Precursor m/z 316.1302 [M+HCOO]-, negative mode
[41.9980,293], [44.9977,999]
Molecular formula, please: C15H17N3O2. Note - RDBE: 9. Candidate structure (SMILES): COc1cccc(C(=O)NC2CCc3nc[nH]c3C2)c1. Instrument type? Orbitrap ID-X. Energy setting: NCE 60%.
